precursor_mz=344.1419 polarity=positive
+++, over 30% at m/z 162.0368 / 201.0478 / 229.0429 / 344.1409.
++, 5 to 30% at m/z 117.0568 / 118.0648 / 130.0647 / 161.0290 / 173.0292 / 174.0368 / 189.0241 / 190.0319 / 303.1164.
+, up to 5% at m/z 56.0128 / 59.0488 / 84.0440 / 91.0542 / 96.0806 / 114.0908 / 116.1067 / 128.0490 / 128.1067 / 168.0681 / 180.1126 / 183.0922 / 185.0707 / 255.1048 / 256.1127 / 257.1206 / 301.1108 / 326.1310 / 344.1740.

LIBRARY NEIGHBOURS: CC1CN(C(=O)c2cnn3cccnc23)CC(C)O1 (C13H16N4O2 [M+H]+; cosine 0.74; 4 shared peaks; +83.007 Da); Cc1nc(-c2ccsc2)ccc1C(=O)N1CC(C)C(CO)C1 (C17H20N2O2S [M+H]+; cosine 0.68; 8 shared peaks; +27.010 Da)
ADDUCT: [M+H]+
FORMULA: C18H21N3O2S
SMILES: CC1CN(C(=O)Cn2cc(SCC#N)c3ccccc32)CC(C)O1
INSTRUMENT: Orbitrap ID-X
COLLISION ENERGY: merged NCE 20/30/60
